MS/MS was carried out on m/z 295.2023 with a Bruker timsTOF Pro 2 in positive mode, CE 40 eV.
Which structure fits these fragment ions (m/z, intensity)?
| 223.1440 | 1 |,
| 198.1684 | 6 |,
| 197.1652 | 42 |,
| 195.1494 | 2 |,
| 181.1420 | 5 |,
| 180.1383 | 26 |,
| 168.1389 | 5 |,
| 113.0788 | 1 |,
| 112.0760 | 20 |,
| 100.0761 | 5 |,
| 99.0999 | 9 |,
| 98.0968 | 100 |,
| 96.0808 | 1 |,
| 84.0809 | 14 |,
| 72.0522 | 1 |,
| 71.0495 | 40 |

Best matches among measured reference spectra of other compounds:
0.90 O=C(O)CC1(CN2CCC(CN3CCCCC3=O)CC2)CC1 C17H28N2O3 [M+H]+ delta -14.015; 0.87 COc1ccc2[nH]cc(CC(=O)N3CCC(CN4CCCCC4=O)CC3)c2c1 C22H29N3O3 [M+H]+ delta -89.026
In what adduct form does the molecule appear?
[M+H]+
Monoisotopic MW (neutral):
294.1943
What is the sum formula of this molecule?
C16H26N2O3
MS2 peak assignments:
197.1652 C11H21N2O+; 180.1383 C11H18NO+; 112.0760 C6H10NO+; 98.0968 C6H12N+; 71.0495 C4H7O+
What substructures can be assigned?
amide, lactam, piperidine
Enter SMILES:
C1CCN(CC2CCN(C(=O)C3CCCO3)CC2)C(=O)C1
